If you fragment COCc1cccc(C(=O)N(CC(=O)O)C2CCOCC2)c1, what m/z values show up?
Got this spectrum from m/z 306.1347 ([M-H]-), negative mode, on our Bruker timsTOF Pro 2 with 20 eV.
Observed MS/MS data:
MZ: [306.1356, 230.1192, 178.0872, 121.0662, 200.1082, 214.1245, 146.0620, 145.0528, 262.1454, 177.0788, 176.1079]
y: [100, 84, 59, 20, 20, 17, 11, 7, 6, 5, 4]
annotation: ["C16H20NO5-", "C14H16NO2-", "C10H12NO2-", "C8H9O-", "C13H14NO-", "C14H16NO-", "C9H8NO-", null, "C15H20NO3-", null, "C11H14NO-"]
CCS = 174.9
